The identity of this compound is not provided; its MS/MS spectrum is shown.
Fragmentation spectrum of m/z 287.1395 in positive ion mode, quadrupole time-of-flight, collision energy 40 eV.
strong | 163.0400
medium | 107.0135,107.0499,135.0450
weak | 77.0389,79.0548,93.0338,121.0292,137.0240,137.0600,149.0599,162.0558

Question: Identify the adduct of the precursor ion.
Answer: [M+H]+
Question: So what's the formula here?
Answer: C16H18N2O3
Question: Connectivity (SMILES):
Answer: O1CCOc2cccc(C(=O)N(CCC#N)CC3CC3)c21
Question: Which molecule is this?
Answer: N-(2-cyanoethyl)-N-(cyclopropylmethyl)-2,3-dihydro-1,4-benzodioxine-5-carboxamide
